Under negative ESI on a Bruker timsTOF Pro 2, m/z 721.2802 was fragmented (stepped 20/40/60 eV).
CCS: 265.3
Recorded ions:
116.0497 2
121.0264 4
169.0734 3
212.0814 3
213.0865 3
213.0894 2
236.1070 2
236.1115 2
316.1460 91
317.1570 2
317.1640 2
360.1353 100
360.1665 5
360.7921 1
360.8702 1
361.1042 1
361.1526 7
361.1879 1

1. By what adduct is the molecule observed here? [2M-H]-
2. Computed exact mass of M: 361.1426
3. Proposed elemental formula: C21H19N3O3
4. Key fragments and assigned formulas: 360.1353 C21H18N3O3-; 316.1460 C20H18N3O-; 212.0814 C12H10N3O-
5. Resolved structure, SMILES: O=C(O)c1cnc(C(=O)N(CCc2ccccc2)Cc2ccccc2)cn1
6. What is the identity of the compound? 5-[benzyl(2-phenylethyl)carbamoyl]pyrazine-2-carboxylic acid
